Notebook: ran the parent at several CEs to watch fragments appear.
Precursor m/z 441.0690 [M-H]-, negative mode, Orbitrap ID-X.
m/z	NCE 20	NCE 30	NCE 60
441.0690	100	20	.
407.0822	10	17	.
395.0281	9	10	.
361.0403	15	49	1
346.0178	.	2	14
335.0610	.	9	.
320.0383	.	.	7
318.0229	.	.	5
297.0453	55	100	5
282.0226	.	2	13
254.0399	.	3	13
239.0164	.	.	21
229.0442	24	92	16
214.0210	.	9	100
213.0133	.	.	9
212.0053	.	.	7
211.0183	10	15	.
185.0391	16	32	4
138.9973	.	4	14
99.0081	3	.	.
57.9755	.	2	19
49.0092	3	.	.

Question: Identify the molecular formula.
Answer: C20H18N4O4S2
Question: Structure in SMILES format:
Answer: CCOC(=O)Cc1csc(NC(=O)c2sc3nc4ccc(OC)cc4cc3c2N)n1
Question: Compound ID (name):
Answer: ethyl (2-{[(3-amino-6-methoxythieno[2,3-b]quinolin-2-yl)carbonyl]amino}-1,3-thiazol-4-yl)acetate
